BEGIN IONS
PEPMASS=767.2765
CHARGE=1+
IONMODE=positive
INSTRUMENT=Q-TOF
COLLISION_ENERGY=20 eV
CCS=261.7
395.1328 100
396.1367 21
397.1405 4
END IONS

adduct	[2M+Na]+
formula	C18H20N4O5
fragments	395.1328 C18H20N4NaO5+
